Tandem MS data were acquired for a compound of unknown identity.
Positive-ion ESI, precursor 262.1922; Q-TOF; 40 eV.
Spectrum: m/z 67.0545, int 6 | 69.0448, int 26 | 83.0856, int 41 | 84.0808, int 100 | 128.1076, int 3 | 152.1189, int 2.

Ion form [M+H]+; neutral M computed as 262.1922 - 1.0073 = 261.1849.
Elemental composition C15H23N3O (+3.1 ppm, RDBE 6), picked from 6 formulas within 10 ppm.
Breaking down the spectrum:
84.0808 C5H10N+, loss of C10H14N2O
83.0856 C6H11+, loss of C9H13N3O
69.0448 C3H5N2+, loss of C12H19NO
67.0545 C5H7+, loss of C10H17N3O
Annotated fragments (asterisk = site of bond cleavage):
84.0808 *NC1CCCC1*
83.0856 *C1CCCCC1
69.0448 *n1ccnc1
67.0545 *C1CCCC1*
Correct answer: O=C(NC1CCCC1n1ccnc1)C1CCCCC1 with formula C15H23N3O
